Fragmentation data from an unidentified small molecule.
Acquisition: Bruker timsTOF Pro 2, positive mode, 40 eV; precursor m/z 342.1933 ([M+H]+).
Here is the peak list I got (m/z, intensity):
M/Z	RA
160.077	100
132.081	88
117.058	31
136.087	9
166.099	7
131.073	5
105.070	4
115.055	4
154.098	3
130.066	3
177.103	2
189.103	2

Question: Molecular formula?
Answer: C18H23N5O2
Question: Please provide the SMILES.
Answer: Cc1nnc(C2OCCC2CNC(=O)c2ccc(C3CC3)nc2C)[nH]1
Question: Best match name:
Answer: 6-cyclopropyl-2-methyl-N-{[(2S,3S)-2-(5-methyl-4H-1,2,4-triazol-3-yl)oxolan-3-yl]methyl}pyridine-3-carboxamide
